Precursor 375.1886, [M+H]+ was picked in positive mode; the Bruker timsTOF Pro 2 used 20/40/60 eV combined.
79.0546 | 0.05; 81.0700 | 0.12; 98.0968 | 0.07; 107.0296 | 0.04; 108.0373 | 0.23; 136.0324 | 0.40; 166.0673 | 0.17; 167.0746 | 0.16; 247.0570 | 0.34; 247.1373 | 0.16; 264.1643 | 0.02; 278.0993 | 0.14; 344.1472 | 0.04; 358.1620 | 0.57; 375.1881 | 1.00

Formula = C21H24F2N2O2
Fragments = 358.1620 C21H22F2NO2+, 247.0570 C14H9F2O2+, 167.0746 C9H10FNO+, 136.0324 C8H5FO+, 108.0373 C7H5F+
Smiles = CN(C(=O)c1ccc(F)c(COc2ccc(F)cc2)c1)C1CCC(N)CC1
